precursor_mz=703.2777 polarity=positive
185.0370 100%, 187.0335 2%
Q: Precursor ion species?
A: [2M+H]+
Q: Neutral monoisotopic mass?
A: 351.1350
Q: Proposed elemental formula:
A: C17H22ClN3O3
Q: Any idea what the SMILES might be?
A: COc1cc(CNc2nnc(CC3CCCC3)o2)cc(Cl)c1OC
Q: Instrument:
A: Bruker timsTOF Pro 2
Q: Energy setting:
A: 60 eV
Q: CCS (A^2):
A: 260.5
